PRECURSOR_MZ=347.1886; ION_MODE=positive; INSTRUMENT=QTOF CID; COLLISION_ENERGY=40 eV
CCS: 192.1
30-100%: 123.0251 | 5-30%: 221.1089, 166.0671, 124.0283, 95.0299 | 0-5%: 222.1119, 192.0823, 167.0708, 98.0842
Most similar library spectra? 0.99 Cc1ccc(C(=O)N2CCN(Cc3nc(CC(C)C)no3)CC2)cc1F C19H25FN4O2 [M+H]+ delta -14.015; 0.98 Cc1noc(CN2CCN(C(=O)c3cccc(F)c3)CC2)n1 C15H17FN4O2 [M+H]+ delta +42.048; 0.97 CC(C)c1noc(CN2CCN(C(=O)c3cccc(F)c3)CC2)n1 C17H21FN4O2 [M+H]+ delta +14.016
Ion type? [M+H]+
What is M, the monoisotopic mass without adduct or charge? 346.1805
Possible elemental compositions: C12H29Cl2FN6 (-0.4 ppm), C18H23FN4O2 (+2.4 ppm), C17H28ClFN2O2 (-2.9 ppm), C11H20F2N10O (+6.8 ppm); 44 CHNOPSFCl formulas within 10 ppm
Suggest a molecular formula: C18H23FN4O2
What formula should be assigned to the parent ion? C18H24FN4O2+
What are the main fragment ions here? 221.1089 C12H14FN2O+; 192.0823 C11H11FNO+; 166.0671 C9H9FNO+; 123.0251 C7H4FO+; 95.0299 C6H4F+
Structure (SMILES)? C(c1noc(C(C)(C)C)n1)N1CCN(C(=O)c2ccc(F)cc2)CC1
